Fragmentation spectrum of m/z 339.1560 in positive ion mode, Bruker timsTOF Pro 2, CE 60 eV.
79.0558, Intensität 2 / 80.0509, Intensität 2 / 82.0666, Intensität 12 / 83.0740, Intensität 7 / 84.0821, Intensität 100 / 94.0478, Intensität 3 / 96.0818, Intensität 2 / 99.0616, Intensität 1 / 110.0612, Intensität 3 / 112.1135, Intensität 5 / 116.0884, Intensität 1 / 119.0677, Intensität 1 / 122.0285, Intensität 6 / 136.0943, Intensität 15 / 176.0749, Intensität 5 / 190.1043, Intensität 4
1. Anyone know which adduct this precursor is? [M+H]+
2. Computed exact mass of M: 338.1476
3. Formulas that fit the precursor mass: C19H21F3O2 (-1.9 ppm), C14H24F2N2O3S (+3.4 ppm), C11H24Cl2N8 (-4.1 ppm), C10H23FN8S2 (+4.8 ppm), C13H26N2O6S (-7.2 ppm); 51 CHNOPSFCl formulas within 10 ppm
4. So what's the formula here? C14H24F2N2O3S
5. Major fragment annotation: 190.1043 C9H14F2NO+; 176.0749 C7H14NO2S+; 136.0943 C6H12F2N+; 122.0285 C3H8NO2S+; 112.1135 C7H14N+; 84.0821 C5H10N+; 83.0740 C5H9N+; 82.0666 C5H8N+
6. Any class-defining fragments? 84.0821 = tetrahydropyridinium (piperidine type)
7. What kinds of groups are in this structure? amide; sulfonamide; piperidine
8. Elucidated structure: CCS(=O)(=O)N1CCCC(C(=O)N2CC(C)(CC(F)F)C2)C1
